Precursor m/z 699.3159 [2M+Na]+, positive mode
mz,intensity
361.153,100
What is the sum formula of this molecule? C20H22N2O3
Which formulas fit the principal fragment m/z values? 361.153 C20H22N2NaO3+
Instrument: Bruker timsTOF Pro 2
CE: stepped 20/40/60 eV
CCS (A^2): 263.2
